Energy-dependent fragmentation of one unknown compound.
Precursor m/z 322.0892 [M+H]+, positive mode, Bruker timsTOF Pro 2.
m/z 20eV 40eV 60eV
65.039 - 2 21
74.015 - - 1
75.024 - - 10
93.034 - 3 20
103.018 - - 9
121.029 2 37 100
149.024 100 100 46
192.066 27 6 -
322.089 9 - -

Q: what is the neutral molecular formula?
C16H13F2NO4
Deduced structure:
O=C(O)c1cccc(C(=O)NCCOc2ccc(F)cc2F)c1
Which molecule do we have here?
3-{[2-(2,4-difluorophenoxy)ethyl]carbamoyl}benzoic acid
